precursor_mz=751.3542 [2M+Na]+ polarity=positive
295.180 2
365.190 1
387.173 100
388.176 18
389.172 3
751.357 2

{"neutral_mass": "364.1821", "formula": "C19H28N2O3S", "instrument": "Bruker timsTOF Pro 2", "collision_energy": "20/40/60 eV combined", "ccs": "273.0"}
